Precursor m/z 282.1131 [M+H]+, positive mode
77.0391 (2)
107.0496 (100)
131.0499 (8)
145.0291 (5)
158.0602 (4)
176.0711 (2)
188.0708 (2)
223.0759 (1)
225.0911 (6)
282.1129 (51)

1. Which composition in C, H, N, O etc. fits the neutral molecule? C17H15NO3
2. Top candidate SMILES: CN(Cc1cccc(O)c1)C(=O)c1cc2ccccc2o1
3. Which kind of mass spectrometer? Bruker timsTOF Pro 2
4. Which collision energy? 20 eV
5. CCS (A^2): 165.4
